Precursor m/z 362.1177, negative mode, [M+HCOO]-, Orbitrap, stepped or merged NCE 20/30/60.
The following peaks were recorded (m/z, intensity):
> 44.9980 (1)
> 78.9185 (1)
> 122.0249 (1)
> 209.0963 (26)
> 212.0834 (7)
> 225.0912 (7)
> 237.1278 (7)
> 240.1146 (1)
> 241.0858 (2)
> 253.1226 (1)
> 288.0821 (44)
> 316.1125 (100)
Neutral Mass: 317.1198
Candidate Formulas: C16H19N3O2S (-0.9 ppm), C11H20ClN7S (+1.7 ppm), C13H17F2N3O4 (+2.5 ppm); 24 CHNOPSFCl formulas within 5 ppm
Formula: C16H19N3O2S
Groups: sulfone; aniline nitrogen; benzene ring; pyrimidine
Smiles: C1CCC1c1cc(Nc2ccc(S(C)(=O)=O)cc2)nc(C)n1
